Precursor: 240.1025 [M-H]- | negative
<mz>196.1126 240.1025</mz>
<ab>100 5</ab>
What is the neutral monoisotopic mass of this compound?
241.1103
Elemental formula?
C15H15NO2
Give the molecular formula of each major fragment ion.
196.1126 C14H14N-
Neutral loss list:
CO2 (carbon dioxide) to 196.1126
Compound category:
Benzoic acids and derivatives
Identify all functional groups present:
carboxylic acid, aniline nitrogen, benzene ring
Structure, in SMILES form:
Cc1cccc(Nc2ccccc2C(=O)O)c1C
What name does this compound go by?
mefenamic acid
Instrument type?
Orbitrap ID-X
Collision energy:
NCE 30%
